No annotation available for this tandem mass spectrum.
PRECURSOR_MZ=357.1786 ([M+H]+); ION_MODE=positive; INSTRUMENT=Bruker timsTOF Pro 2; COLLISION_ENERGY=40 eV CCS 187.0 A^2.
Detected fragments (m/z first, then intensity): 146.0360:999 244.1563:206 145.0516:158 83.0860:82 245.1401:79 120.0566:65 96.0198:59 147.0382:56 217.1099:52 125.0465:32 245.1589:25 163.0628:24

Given [M+H]+, one obtains M = 357.1786 - 1.0073 = 356.1713 Da.
57 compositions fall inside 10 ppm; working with C16H20N8O2 (+1.1 ppm; RDBE 11).
Fragments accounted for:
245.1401 C13H17N4O+, loss of C3H4N4O
244.1563 C13H18N5+, loss of C3H3N3O2
146.0360 C7H4N3O+, loss of C9H17N5O
145.0516 C7H5N4+, loss of C9H16N4O2
83.0860 C6H11+, loss of C10H10N8O2
For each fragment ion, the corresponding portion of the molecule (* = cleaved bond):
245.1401 *CCC(NC(=O)c1cnc2cccnn12)C(C)C
146.0360 *C(=O)c1cnc2cccnn12
83.0860 *CCC(*)C(C)C
Record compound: N-[(3R)-4-methyl-1-[(1H-1,2,3-triazol-4-yl)formamido]pentan-3-yl]imidazo[1,2-b]pyridazine-3-carboxamide [C16H20N8O2] CC(C)C(CCNC(=O)c1c[nH]nn1)NC(=O)c1cnc2cccnn12
